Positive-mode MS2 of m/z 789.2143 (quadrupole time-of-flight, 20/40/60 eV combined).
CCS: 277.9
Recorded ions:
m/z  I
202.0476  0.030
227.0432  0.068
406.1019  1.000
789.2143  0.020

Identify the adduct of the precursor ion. [2M+Na]+
Molecular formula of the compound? C19H17N3O6
Please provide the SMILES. COc1ccc(-c2nonc2NC(=O)C2COc3ccccc3O2)cc1OC
